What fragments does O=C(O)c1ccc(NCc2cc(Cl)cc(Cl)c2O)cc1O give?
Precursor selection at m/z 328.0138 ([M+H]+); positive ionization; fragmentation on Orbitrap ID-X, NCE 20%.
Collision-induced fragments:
strong (>30%): 154.050 [C7H8NO3+] 174.971 [C7H5Cl2O+]
medium (5-30%): 136.039 [C7H6NO2+]
weak (<5%): 148.039 [C8H6NO2+] 166.050 [C8H8NO3+] 310.004 [C14H10Cl2NO3+]
